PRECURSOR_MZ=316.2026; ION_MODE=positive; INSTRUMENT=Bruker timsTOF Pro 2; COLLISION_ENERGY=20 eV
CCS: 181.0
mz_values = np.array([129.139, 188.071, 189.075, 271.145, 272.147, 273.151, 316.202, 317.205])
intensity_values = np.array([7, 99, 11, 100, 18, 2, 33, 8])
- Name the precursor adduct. [M+H]+
- What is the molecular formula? C18H25N3O2
- Tentative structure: COc1ccc2[nH]c(C)c(C(=O)NCC(C3CC3)N(C)C)c2c1
